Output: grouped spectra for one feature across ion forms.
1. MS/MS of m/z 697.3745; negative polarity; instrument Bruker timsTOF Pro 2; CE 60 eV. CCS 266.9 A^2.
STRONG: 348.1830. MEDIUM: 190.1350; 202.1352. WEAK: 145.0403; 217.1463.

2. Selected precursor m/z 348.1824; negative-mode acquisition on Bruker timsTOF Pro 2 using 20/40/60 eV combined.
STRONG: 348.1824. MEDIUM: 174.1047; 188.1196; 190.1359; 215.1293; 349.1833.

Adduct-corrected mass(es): 349.1909 from 697.3745 as [2M-H]-; 349.1897 from 348.1824 as [M-H]-.
Formula: C20H23N5O
Fragments: from the [2M-H]- precursor, 348.1830 C20H22N5O-; 202.1352 C12H16N3-; 190.1350 C11H16N3-
Smiles: CC(C)c1n[nH]c(C2CN(C(=O)c3ccc(C#N)cc3)CC2C2CC2)n1
